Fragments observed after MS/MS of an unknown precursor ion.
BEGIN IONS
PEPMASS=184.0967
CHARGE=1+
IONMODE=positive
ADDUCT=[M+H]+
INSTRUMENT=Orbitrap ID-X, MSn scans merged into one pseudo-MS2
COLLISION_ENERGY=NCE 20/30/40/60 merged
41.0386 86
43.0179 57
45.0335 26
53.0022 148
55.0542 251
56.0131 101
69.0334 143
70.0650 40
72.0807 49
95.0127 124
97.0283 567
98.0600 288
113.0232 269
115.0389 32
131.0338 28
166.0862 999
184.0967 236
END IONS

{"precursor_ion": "C9H14NO3+", "fragments": "166.0862 C9H12NO2+; 113.0232 C5H5O3+; 98.0600 C5H8NO+; 97.0283 C5H5O2+; 95.0127 C5H3O2+; 69.0334 C4H5O+; 55.0542 C4H7+; 53.0022 C3HO+", "formula": "C9H13NO3", "smiles": "C1CCCN1C(=O)C1(C(=O)O)CC1"}
